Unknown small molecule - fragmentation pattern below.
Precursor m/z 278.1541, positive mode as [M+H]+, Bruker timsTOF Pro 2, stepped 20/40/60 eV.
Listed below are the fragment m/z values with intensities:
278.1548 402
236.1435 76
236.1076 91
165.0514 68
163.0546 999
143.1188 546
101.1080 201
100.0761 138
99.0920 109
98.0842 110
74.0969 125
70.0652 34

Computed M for [M+H]+: 278.1541 - 1.0073 = 277.1468
For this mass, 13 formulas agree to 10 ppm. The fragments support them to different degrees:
C19H19NO +0.6 ppm, 56%
C9H17F2N7O +2.0 ppm, 97%
C11H23N3O3S +2.9 ppm, 97%
C12H16FN7 +6.1 ppm, 70%
The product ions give C11H23N3O3S and C9H17F2N7O the same support; formula: C11H23N3O3S (+2.9 ppm, RDBE 2).
Candidate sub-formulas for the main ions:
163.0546 C5H11N2O2S+, loss of C6H13NO
143.1188 C7H15N2O+, loss of C4H9NO2S
101.1080 C5H13N2+, loss of C6H11NO3S
100.0761 C5H10NO+, loss of C6H14N2O2S
74.0969 C4H12N+, loss of C7H12N2O3S
Bond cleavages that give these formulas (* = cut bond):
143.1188 *N1CCCN(C(C)=O)CC1
101.1080 *N1CCCN(*)CC1
74.0969 *N(C)C(C)C
We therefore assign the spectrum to CC(=O)N1CCCN(S(=O)(=O)N(C)C(C)C)CC1, a compound of formula C11H23N3O3S.
